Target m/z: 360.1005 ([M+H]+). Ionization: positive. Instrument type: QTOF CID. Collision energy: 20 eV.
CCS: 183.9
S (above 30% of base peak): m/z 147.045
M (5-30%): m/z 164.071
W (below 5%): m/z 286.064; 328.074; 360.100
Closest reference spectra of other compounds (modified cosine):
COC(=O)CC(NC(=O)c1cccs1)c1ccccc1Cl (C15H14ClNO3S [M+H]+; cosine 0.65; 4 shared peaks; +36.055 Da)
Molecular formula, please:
C19H18ClNO4
Interpreted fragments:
164.071 C9H10NO2+, 147.045 C9H7O2+
Neutral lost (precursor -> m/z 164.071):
C10H9ClO2
Deduced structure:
COC(=O)CC(NC(=O)c1ccc2c(c1)CCO2)c1ccccc1Cl
